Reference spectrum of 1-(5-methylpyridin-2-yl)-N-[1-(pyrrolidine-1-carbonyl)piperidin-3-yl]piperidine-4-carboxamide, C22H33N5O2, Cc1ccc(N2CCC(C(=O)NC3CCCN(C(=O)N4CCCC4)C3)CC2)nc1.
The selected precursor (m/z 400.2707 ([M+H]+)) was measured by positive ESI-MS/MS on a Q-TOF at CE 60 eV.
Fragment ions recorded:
abundant (>30%)	121.077 [C7H9N2+],202.135 [C12H16N3+]
less abundant (5-30%)	84.081 [C5H10N+],92.050 [C6H6N+],98.061 [C5H8NO+],109.077 [C6H9N2+],147.093 [C9H11N2+],173.108 [C11H13N2+],175.124 [C11H15N2+],184.101 [C12H12N2+],185.108 [C12H13N2+],200.119 [C12H14N3+],203.126
low abundance (<5%)	93.058 [C6H7N+],94.066 [C6H8N+],128.071,135.093 [C8H11N2+],158.097 [C11H12N+],159.093 [C10H11N2+],170.085 [C11H10N2+]
Ion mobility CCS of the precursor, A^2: 193.9
